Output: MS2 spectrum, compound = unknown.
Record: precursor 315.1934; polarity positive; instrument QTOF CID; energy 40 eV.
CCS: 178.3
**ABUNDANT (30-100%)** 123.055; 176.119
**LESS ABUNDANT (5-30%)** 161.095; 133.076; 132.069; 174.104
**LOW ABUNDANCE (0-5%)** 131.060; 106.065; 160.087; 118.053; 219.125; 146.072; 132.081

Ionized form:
[M+H]+
Suggest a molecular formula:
C16H22N6O
Resolved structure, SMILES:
Cc1nn(C)cc1C(=O)N1CCCC1c1ccc(N(C)C)nn1
